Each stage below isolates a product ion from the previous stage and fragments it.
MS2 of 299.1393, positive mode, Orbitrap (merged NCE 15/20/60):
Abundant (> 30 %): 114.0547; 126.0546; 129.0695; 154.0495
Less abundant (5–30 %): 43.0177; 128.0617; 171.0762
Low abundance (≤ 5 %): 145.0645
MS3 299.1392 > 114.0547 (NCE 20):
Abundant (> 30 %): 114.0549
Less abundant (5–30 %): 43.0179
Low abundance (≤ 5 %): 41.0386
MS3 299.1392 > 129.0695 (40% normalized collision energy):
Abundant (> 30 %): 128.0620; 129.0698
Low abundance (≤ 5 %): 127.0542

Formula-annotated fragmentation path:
C17H19N2O3+ -(C12H11NO)-> C5H8NO2+
C17H19N2O3+ -(C7H10N2O3)-> C10H9+
Adduct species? [M+H]+
Identify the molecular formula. C17H18N2O3
Enter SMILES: C12CCC(c3ccccc31)N2C(=O)COCc1cc(C)on1
Name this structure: 1-{11-azatricyclo[6.2.1.0,2,7]undeca-2,4,6-trien-11-yl}-2-[(5-methyl-1,2-oxazol-3-yl)methoxy]ethan-1-one
